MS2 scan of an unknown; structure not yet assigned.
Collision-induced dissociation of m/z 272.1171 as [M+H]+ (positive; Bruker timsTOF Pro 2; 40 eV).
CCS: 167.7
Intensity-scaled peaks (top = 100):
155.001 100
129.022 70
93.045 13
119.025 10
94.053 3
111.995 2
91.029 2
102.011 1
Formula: C12H18ClN3O2. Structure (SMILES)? CC(C)(C)C(CO)NC(=O)Nc1cncc(Cl)c1. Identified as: 1-(5-chloropyridin-3-yl)-3-[(2S)-1-hydroxy-3,3-dimethylbutan-2-yl]urea.
